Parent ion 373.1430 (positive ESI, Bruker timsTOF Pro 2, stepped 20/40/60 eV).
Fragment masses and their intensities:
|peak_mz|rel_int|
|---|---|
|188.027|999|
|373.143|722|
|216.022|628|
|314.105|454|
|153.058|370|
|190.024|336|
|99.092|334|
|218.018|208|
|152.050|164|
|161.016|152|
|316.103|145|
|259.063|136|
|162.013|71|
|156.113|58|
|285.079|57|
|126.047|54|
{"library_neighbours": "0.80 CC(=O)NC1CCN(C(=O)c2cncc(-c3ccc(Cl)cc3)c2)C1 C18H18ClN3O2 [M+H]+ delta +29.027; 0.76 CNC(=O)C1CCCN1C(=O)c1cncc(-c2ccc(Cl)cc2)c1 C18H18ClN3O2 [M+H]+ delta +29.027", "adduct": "[M+H]+", "neutral_mass": "372.1353", "candidate_formulas": "C19H21ClN4O2 (+1.1 ppm), C9H21F5N6O2S (-2.6 ppm), C10H25N6O5PS (+3.4 ppm), C16H21FN2O7 (+6.6 ppm); 105 CHNOPSFCl formulas within 10 ppm", "formula": "C19H21ClN4O2", "precursor_ion": "C19H22ClN4O2+", "fragments": "314.105 C17H17ClN3O+, 259.063 C14H12ClN2O+, 216.022 C12H7ClNO+, 188.027 C11H7ClN+, 156.113 C7H14N3O+, 153.058 C11H7N+, 152.050 C11H6N+, 99.092 C5H11N2+", "rdbe": "11", "smiles": "CNC(=O)CN1CCN(C(=O)c2cncc(-c3ccc(Cl)cc3)c2)CC1"}
